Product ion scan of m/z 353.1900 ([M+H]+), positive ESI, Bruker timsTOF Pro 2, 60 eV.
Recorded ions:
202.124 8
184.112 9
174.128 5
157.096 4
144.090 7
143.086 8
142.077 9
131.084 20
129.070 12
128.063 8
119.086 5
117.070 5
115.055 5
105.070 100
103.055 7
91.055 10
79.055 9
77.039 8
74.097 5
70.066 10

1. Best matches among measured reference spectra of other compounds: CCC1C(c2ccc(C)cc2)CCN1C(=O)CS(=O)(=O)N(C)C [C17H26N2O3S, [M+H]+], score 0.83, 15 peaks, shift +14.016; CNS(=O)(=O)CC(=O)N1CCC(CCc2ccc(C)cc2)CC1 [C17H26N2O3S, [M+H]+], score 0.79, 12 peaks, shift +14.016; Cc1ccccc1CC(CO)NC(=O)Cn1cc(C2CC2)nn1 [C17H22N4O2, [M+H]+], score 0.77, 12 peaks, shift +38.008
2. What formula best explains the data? C18H28N2O3S
3. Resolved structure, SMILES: C1(Cc2ccc(C)cc2)CCCN1C(=O)CS(=O)(=O)N(CC)CC
4. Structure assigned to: N,N-diethyl-2-{2-[(4-methylphenyl)methyl]pyrrolidin-1-yl}-2-oxoethane-1-sulfonamide
